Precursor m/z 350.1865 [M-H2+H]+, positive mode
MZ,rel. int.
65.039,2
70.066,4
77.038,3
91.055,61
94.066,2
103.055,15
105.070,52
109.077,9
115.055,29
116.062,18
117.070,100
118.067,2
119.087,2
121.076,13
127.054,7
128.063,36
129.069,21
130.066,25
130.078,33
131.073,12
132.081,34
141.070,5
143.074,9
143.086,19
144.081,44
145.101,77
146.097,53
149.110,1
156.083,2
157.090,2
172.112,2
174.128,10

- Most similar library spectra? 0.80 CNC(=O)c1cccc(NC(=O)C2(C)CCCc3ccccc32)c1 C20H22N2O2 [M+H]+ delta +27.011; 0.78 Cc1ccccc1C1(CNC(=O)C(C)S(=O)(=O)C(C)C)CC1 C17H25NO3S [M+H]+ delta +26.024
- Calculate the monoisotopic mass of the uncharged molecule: 351.1947
- Candidate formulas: C21H25N3O2 (+0.6 ppm), C14H25N9S (-1.4 ppm), C11H23F2N9O2 (+1.7 ppm); 31 CHNOPSFCl formulas within 10 ppm
- Composition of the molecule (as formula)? C21H25N3O2
- Formula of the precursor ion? C21H24N3O2+
- The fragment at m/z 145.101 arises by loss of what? C10H11N3O2
- Compound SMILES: c12ccccc1CC(CC)N(CC(=O)Nc1cccc(NC(C)=O)c1)C2
- Instrument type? Bruker timsTOF Pro 2
- CE: 60 eV
- Collision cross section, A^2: 184.7
